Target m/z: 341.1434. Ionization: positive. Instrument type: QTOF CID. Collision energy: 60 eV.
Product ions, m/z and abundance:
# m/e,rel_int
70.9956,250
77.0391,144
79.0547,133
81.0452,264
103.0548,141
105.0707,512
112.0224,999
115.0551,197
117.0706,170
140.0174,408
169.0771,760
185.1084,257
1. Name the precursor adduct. [M+H]+
2. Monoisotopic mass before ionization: 340.1358
3. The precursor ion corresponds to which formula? C18H21N4OS+
4. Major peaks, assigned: 169.0771 C11H9N2+, 112.0224 C5H6NS+, 105.0707 C8H9+
5. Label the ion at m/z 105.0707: C8H9+
6. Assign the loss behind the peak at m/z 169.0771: C7H12N2OS
7. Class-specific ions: 77.0391 = phenyl
8. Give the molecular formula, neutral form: C18H20N4OS
9. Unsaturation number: 11
10. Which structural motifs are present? amide, benzene ring, imidazole, thiazole
11. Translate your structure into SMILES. Cc1nc(C)c(C(=O)NCc2nccn2CCc2ccccc2)s1
